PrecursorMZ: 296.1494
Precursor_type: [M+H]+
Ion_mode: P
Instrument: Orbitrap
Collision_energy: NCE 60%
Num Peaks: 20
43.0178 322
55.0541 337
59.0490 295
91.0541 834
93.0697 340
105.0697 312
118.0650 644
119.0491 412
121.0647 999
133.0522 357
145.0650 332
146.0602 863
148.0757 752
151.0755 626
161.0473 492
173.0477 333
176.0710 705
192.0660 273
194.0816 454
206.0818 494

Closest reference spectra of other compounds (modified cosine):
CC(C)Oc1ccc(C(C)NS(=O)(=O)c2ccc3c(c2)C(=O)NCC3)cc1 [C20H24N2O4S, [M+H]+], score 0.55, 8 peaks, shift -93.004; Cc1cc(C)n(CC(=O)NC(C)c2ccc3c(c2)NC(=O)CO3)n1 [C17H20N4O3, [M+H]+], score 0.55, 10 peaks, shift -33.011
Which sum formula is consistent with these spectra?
C15H21NO5
Determine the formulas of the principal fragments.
146.0602 C9H8NO+; 121.0647 C8H9O+; 91.0541 C7H7+
Based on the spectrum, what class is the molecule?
Isoindoles
Structure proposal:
COc1c(C)c(OCC(O)C(C)(C)O)cc2c1CNC2=O
Exam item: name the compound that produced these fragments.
Arcopiniol C
